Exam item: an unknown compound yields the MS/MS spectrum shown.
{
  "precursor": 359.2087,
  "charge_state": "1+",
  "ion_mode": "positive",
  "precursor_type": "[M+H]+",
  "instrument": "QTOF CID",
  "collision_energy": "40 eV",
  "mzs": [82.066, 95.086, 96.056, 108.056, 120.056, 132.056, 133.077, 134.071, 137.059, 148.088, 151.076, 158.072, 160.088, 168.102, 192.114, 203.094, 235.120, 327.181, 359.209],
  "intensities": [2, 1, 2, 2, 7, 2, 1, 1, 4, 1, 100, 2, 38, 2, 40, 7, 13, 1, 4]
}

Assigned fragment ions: 235.120 C11H15N4O2+, 203.094 C10H11N4O+, 192.114 C10H14N3O+, 160.088 C9H10N3+, 151.076 C9H11O2+, 137.059 C8H9O2+, 120.056 C6H6N3+
Peak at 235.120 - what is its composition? C11H15N4O2+
Lost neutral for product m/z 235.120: C8H12O
So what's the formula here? C19H26N4O3
Which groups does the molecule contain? amide, methoxy, aniline nitrogen, pyrrolidine, furan, pyrimidine
What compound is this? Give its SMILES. CCc1cc(C(=O)NCC2CC(OC)CN2c2ccncn2)oc1CC
